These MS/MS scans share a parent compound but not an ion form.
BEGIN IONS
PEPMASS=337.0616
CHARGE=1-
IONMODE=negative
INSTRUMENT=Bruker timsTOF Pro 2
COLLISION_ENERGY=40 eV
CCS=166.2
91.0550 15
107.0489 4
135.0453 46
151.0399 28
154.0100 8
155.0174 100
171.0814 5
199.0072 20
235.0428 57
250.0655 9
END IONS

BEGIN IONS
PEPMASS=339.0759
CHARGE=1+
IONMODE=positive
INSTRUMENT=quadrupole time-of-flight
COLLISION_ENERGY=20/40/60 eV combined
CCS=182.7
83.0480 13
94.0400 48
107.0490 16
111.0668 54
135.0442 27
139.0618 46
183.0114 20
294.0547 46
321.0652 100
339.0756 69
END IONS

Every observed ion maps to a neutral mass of 338.0689 from 337.0616 as [M-H]-; 338.0686 from 339.0759 as [M+H]+.
1. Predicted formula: C13H14N4O5S
2. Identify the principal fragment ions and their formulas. from the [M-H]- precursor, 250.0655 C11H12N3O2S-; 199.0072 C8H7O4S-; 155.0174 C7H7O2S-; 135.0453 C8H7O2-; 91.0550 C7H7-
3. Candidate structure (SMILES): Cc1cc(C(=O)O)ccc1S(=O)(=O)Nc1cnn(CC(N)=O)c1
4. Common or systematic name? 4-{[1-(carbamoylmethyl)-1H-pyrazol-4-yl]sulfamoyl}-3-methylbenzoic acid
